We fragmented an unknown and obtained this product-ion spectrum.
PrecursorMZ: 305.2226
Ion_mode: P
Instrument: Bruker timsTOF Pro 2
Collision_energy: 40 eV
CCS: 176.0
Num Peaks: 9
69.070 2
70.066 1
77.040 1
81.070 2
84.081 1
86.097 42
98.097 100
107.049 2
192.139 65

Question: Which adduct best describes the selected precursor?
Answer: [M+H]+
Question: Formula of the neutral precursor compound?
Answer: C18H28N2O2
Question: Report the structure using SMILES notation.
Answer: CC(C)CC(N)C(=O)N1CCC(COc2ccccc2)CC1
Question: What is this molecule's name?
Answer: (2S)-2-amino-4-methyl-1-[4-(phenoxymethyl)piperidin-1-yl]pentan-1-one
